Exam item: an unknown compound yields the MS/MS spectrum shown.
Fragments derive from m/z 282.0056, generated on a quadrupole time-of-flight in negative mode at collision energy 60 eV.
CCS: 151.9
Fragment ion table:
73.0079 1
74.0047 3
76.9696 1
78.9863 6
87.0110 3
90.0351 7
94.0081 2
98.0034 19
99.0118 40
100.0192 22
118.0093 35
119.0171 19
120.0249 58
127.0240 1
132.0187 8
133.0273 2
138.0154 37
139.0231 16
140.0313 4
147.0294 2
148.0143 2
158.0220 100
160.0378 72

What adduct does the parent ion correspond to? [M-H]-. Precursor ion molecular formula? C9H7F3NO4S-. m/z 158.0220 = C7H3F3N-. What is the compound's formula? C9H8F3NO4S. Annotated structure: c1(C(=O)O)cc(NS(C)(=O)=O)cc(C(F)(F)F)c1. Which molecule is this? 3-methanesulfonamido-5-(trifluoromethyl)benzoic acid.
